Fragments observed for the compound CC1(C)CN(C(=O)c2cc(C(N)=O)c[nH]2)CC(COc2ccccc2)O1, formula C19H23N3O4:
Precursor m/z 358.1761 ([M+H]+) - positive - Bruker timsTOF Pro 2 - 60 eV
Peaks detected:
mz,intensity,formula
66.0343,4,C4H4N+
77.0390,34,C6H5+
79.0547,15,C6H7+
80.0500,5,C5H6N+
82.0654,3,C5H8N+
84.0813,22,C5H10N+
91.0547,4,C7H7+
92.0136,9,C5H2NO+
93.0703,4,C7H9+
94.0291,48,C5H4NO+
103.0549,6,C8H7+
105.0702,29,C8H9+
107.0496,15,C7H7O+
108.0815,3,C7H10N+
110.0973,4,C7H12N+
120.0083,100,C6H2NO2+
120.0813,6,C8H10N+
128.1074,5,C7H14NO+
133.0659,5,C9H9O+
137.0348,41,C6H5N2O2+
Collision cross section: 185.4
